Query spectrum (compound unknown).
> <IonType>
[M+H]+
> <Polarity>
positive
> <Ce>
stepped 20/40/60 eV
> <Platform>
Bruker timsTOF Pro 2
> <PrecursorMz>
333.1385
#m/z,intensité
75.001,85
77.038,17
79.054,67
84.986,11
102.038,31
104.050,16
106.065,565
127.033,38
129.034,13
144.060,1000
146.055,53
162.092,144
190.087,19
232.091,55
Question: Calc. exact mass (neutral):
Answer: 332.1307
Question: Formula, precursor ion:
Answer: C16H21N4O2S+
Question: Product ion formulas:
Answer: 162.092 C10H12NO+, 144.060 C5H10N3S+, 106.065 C7H8N+
Question: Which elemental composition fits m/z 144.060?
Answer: C5H10N3S+
Question: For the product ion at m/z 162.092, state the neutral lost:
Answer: C6H9N3OS
Question: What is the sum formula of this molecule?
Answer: C16H20N4O2S
Question: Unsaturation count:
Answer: 9
Question: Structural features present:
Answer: amide; benzene ring
Question: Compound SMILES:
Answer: CCC(=O)NC(C(=O)Nc1nnc(C(C)C)s1)c1ccccc1
